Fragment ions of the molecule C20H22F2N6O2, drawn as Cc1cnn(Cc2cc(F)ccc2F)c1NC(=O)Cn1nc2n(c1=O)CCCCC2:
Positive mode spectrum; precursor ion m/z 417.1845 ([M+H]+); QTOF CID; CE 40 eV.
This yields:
strong (>30%): 127.036 [C7H5F2+] 166.098
medium (5-30%): 96.081 224.101 [C11H12F2N3+] 236.101 [C12H12F2N3+]
weak (<5%): 154.099 417.186 [C20H23F2N6O2+]
Ion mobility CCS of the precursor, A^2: 196.9
